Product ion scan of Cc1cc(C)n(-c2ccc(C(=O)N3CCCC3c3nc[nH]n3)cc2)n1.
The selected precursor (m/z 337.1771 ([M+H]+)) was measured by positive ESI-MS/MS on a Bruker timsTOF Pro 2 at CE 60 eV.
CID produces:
high (above 30% of base peak): 103.055 128.063 130.066 132.069 156.069 171.093 199.087 | mid (5-30%): 170.085
CCS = 177.8
